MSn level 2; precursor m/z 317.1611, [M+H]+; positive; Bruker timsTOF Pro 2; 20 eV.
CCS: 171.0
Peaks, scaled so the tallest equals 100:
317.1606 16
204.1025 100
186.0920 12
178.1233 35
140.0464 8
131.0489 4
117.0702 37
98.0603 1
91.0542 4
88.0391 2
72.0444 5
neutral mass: 316.1535
fragments: 204.1025 C12H14NO2+; 178.1233 C11H16NO+; 117.0702 C9H9+
diagnostic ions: 91.0542 = benzyl/tropylium
formula: C16H20N4O3
smiles: C(=O)(NCc1nc(C)no1)N1CCOC(Cc2ccccc2)C1
